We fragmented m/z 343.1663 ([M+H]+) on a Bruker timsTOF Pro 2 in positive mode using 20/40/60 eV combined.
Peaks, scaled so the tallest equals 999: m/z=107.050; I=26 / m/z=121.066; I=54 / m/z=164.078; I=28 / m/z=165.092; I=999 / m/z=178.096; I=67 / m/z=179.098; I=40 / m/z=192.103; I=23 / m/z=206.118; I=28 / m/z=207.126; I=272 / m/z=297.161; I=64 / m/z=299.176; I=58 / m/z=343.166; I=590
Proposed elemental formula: C19H22N2O4. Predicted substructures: carboxylic acid, methoxy, tertiary amine, benzene ring, pyridine. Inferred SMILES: COc1cc2c(cc1OC)CCN(C(C(=O)O)c1cccnc1)CC2.
